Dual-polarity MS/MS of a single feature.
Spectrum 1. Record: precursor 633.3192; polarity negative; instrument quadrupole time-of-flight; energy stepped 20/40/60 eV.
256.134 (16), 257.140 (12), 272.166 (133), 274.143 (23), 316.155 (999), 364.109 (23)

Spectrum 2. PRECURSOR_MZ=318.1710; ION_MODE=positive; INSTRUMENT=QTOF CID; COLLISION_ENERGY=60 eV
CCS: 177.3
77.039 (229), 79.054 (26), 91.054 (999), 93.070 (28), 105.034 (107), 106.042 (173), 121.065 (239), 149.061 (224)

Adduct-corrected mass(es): 317.1632 from 633.3192 as [2M-H]-; 317.1637 from 318.1710 as [M+H]+.
MolecularFormula:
C18H23NO4
Peak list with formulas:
from the [2M-H]- precursor, 316.155 C18H22NO4-, 272.166 C17H22NO2-
Give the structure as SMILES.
COc1cc(C(=O)N2CCC(C(=O)O)C3CCCC32)ccc1C
